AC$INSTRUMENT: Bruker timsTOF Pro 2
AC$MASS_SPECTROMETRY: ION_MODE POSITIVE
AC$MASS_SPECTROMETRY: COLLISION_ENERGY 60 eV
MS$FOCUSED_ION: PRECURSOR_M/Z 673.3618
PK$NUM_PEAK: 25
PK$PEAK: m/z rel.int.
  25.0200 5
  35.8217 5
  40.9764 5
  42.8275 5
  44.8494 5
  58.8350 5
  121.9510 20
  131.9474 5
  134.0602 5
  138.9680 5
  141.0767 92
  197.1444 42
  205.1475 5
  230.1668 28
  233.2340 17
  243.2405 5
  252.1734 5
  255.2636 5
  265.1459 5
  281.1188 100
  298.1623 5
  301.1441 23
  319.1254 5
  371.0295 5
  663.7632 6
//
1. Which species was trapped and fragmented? [2M+H]+
2. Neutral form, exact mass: 336.1762
3. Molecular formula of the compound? C17H22F2N4O
4. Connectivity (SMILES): c1(F)ccc(F)cc1C(C)N(C)C(=O)Nc1cnn(C(C)(C)C)c1
